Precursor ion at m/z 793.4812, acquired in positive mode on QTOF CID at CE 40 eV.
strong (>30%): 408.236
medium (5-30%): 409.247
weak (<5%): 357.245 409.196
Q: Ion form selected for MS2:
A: [2M+Na]+
Q: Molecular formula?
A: C21H31N5O2
